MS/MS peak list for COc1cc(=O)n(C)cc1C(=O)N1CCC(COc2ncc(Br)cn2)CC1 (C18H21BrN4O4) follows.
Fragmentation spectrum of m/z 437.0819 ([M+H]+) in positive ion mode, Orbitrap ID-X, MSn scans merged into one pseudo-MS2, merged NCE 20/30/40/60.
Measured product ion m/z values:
42.0338 (21), 53.0385 (3), 69.0334 (18), 109.0283 (3), 125.0232 (32), 166.0499 (100), 437.0827 (2)
